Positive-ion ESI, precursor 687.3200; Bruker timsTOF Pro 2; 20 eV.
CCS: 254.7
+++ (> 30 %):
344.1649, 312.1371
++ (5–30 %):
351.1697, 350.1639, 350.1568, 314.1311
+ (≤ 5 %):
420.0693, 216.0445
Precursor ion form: [2M+H]+. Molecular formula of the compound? C15H25N3O4S. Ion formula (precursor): C30H51N6O8S2+. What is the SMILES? COC1CCC(C)(CNS(=O)(=O)c2cnn3c2OCCC3)CC1.
